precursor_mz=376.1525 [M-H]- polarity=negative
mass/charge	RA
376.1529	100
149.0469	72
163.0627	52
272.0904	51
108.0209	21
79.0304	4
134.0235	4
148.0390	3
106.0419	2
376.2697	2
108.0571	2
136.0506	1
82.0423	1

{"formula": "C19H19N7O2", "fragments": "272.0904 C11H10N7O2-; 163.0627 C7H7N4O-; 149.0469 C6H5N4O-; 108.0209 C4H2N3O-; 79.0304 C4H3N2-", "smiles": "C(Cn1nccc1NC(=O)Cn1cnc2c(cnn2C)c1=O)c1ccccc1", "instrument": "Bruker timsTOF Pro 2", "collision_energy": "20/40/60 eV combined", "ccs": "187.3"}
